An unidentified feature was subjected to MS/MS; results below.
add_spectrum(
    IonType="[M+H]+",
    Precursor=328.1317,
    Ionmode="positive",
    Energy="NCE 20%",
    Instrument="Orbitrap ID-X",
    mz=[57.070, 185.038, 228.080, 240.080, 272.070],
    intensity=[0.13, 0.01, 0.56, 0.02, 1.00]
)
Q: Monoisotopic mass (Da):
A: 327.1253
Q: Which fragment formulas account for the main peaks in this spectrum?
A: 272.070 C10H14N3O4S+; 228.080 C9H14N3O2S+; 57.070 C4H9+
Q: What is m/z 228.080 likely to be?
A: C9H14N3O2S+
Q: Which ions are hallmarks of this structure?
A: 57.070 = butyl cation
Q: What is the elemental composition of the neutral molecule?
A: C14H21N3O4S
Q: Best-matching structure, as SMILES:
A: O(C(=O)N1CCN(c2nc(C)c(C(=O)O)s2)CC1)C(C)(C)C
